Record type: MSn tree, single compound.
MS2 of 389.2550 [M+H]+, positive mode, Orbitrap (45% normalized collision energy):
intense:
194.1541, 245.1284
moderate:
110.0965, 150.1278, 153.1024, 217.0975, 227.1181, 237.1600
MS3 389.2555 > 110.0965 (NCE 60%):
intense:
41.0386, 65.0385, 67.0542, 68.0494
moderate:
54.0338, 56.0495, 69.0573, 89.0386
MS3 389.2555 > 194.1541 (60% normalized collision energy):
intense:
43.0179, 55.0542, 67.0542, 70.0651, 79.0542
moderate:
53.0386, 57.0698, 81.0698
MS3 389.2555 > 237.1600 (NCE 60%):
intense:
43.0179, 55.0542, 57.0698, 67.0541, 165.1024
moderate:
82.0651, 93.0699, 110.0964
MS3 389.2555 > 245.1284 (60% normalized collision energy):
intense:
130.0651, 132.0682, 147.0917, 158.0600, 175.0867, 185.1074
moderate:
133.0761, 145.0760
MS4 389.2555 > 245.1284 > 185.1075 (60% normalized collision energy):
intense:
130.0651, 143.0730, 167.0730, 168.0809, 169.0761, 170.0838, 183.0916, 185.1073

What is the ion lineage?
C21H33N4O3+ -(C14H21N3O3)-> C7H12N+
C21H33N4O3+ -(C7H16N2O)-> C14H17N2O2+ -(C2H4O2)-> C12H13N2+
Chemical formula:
C21H32N4O3
Output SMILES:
CC(=O)Nc1ccc(C(=O)NCCCN2CCOCC2)c(N2CCCCC2)c1
What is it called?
4-ACETAMIDO-N-[3-(MORPHOLIN-4-YL)PROPYL]-2-(PIPERIDIN-1-YL)BENZAMIDE
